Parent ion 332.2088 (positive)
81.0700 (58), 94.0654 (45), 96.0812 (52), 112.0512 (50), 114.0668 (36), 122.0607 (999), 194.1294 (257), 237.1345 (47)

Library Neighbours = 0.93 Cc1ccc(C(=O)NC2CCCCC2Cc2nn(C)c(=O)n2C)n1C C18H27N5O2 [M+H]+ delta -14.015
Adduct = [M+H]+
Formula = C17H25N5O2
Fragments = 194.1294 C10H16N3O+; 122.0607 C7H8NO+; 112.0512 C4H6N3O+; 96.0812 C6H10N+; 81.0700 C6H9+
Rdbe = 8
Groups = amide
Smiles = Cc1ccc(C(=O)NC2CCCCC2Cc2n[nH]c(=O)n2C)n1C
Instrument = Bruker timsTOF Pro 2
Collision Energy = 40 eV
Ccs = 185.2
